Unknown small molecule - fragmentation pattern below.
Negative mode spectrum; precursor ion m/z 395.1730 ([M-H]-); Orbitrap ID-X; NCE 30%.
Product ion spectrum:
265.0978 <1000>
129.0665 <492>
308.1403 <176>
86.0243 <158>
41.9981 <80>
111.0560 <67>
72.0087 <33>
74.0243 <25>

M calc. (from [M-H]-): 395.1730 + 1.0073 = 396.1803 Da
The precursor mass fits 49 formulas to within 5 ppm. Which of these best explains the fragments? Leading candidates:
C14H24N10O2S -0.4 ppm, 100%
C15H30Cl2N6O2 -1.1 ppm, 100%
C21H24N4O4 +1.3 ppm, 100%
C11H22F2N10O4 +2.3 ppm, 100%
C13H28N6O6S +3.0 ppm, 100%
Parsimony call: C21H24N4O4 (+1.3 ppm, RDBE 12) beats C14H24N10O2S, which covers the fragments equally but needs more heteroatom kinds.
Interpretation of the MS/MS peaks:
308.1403 C18H18N3O2-, loss of C3H5NO2
265.0978 C16H13N2O2-, loss of C5H10N2O2
129.0665 C5H9N2O2-, loss of C16H14N2O2
111.0560 C5H7N2O-, loss of C16H16N2O3
86.0243 C3H4NO2-, loss of C18H19N3O2
72.0087 C2H2NO2-, loss of C19H21N3O2
41.9981 CNO-, loss of C20H23N3O3; cyanate
Fragment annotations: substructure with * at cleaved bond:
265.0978 *C(=O)NCc1cccc(NC(=O)c2ccc(C)cc2)c1
129.0665 *N1CCOC(C(N)=O)C1
72.0087 *OC(*)C(N)=O
It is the C21H24N4O4 compound drawn as Cc1ccc(C(=O)Nc2cccc(CNC(=O)N3CCOC(C(N)=O)C3)c2)cc1.
